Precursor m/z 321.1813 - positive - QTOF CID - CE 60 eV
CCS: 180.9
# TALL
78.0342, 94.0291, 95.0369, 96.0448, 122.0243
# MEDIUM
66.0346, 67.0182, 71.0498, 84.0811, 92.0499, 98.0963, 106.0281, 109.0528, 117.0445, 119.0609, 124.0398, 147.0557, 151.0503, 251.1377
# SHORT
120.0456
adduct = [M+H]+
neutral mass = 320.1736
precursor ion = C17H25N2O4+
fragments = 122.0243 C6H4NO2+, 96.0448 C5H6NO+, 95.0369 C5H5NO+, 94.0291 C5H4NO+, 78.0342 C5H4N+
formula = C17H24N2O4
rdbe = 7
groups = amide; pyridine
name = 2,2-dimethyl-4-[2-(oxolan-3-yloxy)pyridine-4-carbonyl]-1,4-oxazepane
smiles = CC1(C)CN(C(=O)c2ccnc(OC3CCOC3)c2)CCCO1
